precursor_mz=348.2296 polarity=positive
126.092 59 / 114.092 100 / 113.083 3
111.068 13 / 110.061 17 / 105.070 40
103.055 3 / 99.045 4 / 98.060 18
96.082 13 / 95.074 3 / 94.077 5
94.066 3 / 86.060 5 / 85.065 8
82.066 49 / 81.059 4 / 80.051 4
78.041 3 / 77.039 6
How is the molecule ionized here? [M+H]+
Top-ranked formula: C19H29N3O3
Structurally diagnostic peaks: 77.039 = phenyl
Structure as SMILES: CNC(=O)C1(COC)CCCN1CC(=O)N(C)Cc1ccccc1C
Which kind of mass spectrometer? Bruker timsTOF Pro 2
Collision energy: 60 eV
CCS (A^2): 181.9
